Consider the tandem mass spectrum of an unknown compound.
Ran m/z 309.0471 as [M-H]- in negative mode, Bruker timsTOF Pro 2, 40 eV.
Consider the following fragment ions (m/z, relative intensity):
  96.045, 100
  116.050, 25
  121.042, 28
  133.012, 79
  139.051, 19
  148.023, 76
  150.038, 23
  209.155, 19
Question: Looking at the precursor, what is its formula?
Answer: C14H14ClN2O2S-
Question: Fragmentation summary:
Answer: 148.023 C8H6NS-, 133.012 C8H5S-, 96.045 C5H6NO-
Question: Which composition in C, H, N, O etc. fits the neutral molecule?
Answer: C14H15ClN2O2S
Question: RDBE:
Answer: 8
Question: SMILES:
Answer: s1c(Cl)cc2c1CCCC2NC(=O)c1c(C)noc1C
